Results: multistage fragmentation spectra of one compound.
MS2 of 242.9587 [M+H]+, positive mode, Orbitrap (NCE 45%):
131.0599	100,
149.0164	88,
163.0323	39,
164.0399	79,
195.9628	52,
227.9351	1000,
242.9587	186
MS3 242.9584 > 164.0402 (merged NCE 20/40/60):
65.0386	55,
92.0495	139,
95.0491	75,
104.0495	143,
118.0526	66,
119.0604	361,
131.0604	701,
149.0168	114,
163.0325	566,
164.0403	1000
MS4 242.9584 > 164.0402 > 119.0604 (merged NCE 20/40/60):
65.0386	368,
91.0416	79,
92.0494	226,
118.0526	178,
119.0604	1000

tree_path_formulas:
C8H8BrN2S+ -(Br)-> C8H8N2S+ -(CHS)-> C7H7N2+
{"formula": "C8H7BrN2S", "smiles": "CSc1nc2ccc(Br)cc2[nH]1"}
